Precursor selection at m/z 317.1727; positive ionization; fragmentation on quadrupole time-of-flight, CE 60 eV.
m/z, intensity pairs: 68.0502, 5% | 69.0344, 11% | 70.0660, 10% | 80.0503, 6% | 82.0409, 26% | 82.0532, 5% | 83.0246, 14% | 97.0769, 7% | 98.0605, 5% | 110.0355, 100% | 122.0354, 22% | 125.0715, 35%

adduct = [M+H]+
neutral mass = 316.1648
formula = C15H20N6O2
fragments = 125.0715 C6H9N2O+; 122.0354 C5H4N3O+; 110.0355 C4H4N3O+; 97.0769 C5H9N2+; 83.0246 C3H3N2O+; 82.0409 C3H4N3+; 70.0660 C4H8N+; 69.0344 C4H5O+
diagnostic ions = 70.0660 = pyrrolinium (proline/pyrrolidine immonium)
groups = urea; pyrrolidine; pyrazole
smiles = Cc1noc(C2CCN(C(=O)Nc3ccnn3C3CCC3)C2)n1
